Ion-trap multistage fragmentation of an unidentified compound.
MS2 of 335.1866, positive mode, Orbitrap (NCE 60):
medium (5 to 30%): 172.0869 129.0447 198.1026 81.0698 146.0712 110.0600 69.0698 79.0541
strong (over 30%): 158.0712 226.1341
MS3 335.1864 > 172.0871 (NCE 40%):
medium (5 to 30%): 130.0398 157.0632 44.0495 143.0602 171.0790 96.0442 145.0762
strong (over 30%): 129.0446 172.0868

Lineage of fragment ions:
C20H23N4O+ -(C10H13NO)-> C10H10N3+
{"adduct": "[M+H]+", "formula": "C20H22N4O", "smiles": "Cc1cccnc1OCC1CCN(c2ncnc3ccccc23)CC1", "name": "4-(4-{[(3-methylpyridin-2-yl)oxy]methyl}piperidin-1-yl)quinazoline"}
